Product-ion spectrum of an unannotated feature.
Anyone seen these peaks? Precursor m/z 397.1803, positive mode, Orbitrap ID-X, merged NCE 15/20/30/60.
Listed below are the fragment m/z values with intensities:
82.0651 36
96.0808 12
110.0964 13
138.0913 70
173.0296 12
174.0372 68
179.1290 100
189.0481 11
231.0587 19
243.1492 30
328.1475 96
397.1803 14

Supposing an [M+H]+ ion, M works out to 397.1803 - 1.0073 = 396.1730 Da.
formula_candidates=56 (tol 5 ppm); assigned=C20H24N6OS; error=-0.5 ppm; rdbe=12
The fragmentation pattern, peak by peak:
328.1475 C18H22N3OS+, loss of C2H3N3
179.1290 C9H15N4+, loss of C11H10N2OS
174.0372 C10H8NS+, loss of C10H17N5O
138.0913 C8H12NO+, loss of C12H13N5S
82.0651 C5H8N+, loss of C15H17N5OS
The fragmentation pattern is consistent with O=C(CN1CCC(Cn2ccnn2)CC1)NC(c1ccccc1)c1nccs1, formula C20H24N6OS.
